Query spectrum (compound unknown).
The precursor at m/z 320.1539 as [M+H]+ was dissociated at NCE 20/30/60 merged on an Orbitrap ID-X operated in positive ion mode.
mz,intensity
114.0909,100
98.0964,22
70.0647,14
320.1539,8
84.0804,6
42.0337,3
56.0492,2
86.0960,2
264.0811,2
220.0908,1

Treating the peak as [M+H]+ leaves a neutral of 320.1539 - 1.0073 = 319.1466 Da.
We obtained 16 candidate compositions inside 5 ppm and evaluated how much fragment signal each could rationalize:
C15H21N5OS -0.2 ppm, 99%
C9H20F3N5O4 -0.4 ppm, 99%
C12H19F2N5O3 +3.2 ppm, 99%
NOTE: C15H21N5OS and C9H20F3N5O4 tie on coverage -> reporting C15H21N5OS (-0.2 ppm, RDBE 8)
Product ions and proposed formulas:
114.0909 C6H12NO+, loss of C9H10N4S
98.0964 C6H12N+, loss of C9H10N4OS
84.0804 C5H10N+, loss of C10H12N4OS
70.0647 C4H8N+, loss of C11H14N4OS
42.0337 C2H4N+, loss of C13H18N4OS
Final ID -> Cc1ccc(-c2nnc(SCCN3CCOCC3)n2N)cc1 | C15H21N5OS
